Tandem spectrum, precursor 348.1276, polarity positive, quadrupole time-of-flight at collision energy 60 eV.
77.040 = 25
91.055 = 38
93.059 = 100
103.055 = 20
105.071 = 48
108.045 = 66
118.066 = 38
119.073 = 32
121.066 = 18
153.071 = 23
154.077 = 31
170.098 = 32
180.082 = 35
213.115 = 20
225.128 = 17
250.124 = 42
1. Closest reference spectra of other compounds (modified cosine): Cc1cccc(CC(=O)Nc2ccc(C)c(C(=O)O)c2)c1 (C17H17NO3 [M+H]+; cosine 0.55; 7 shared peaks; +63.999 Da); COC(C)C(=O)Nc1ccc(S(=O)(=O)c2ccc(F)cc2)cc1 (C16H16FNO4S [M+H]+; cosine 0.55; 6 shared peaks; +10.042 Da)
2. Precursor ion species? [M+H]+
3. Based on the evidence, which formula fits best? C18H21NO4S
4. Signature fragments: 77.040 = phenyl
5. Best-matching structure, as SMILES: Cc1cc(C)cc(Oc2ccc(NC(=O)C(C)S(C)(=O)=O)cc2)c1
